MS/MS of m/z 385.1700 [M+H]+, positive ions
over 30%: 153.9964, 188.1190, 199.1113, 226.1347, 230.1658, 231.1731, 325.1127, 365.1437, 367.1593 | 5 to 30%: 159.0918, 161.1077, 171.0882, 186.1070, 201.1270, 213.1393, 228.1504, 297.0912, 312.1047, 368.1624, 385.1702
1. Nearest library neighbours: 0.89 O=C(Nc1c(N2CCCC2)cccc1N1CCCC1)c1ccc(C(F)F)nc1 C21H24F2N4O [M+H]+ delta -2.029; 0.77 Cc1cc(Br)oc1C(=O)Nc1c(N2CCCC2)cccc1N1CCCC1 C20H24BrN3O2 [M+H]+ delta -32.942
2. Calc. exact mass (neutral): 384.1620
3. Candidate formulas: C15H28O11 (-1.1 ppm), C17H31ClFO4P (-1.4 ppm), C20H24N4O2S (+1.9 ppm), C9H21F5N8O3 (-7.7 ppm), C12H25FN6O5S (+9.4 ppm); 99 CHNOPSFCl formulas within 10 ppm
4. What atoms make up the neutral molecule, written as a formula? C20H24N4O2S
5. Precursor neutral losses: H2O (water) to 367.1593
6. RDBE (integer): 11
7. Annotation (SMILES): NC(=O)c1ccc(C(=O)Nc2c(N3CCCC3)cccc2N2CCCC2)s1
8. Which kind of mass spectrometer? Bruker timsTOF Pro 2
9. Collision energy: 40 eV
10. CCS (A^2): 193.0
